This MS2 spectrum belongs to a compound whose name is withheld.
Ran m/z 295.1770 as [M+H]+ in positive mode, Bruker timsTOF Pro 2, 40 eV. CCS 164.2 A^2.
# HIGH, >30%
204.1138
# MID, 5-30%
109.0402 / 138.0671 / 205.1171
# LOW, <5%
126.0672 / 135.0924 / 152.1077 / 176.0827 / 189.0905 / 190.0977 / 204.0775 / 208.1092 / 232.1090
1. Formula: C14H22N4O3
2. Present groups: amide; alcohol; methoxy; aniline nitrogen; piperidine; pyrimidine
3. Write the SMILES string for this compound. COc1ccnc(N2CCCC(O)(CC(=O)N(C)C)C2)n1
